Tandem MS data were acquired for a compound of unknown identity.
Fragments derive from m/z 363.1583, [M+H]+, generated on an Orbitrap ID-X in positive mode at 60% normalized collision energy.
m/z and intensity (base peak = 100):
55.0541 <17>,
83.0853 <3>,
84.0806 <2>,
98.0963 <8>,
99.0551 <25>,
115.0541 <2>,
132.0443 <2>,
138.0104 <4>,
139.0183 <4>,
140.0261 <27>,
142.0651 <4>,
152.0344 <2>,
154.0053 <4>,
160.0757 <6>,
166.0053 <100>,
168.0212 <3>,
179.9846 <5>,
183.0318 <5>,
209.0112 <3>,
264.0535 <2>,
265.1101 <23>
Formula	C18H23ClN4O2
Smiles	CCc1nnc(CNc2ccc(C(=O)N3CCCCC3C)c(Cl)c2)o1
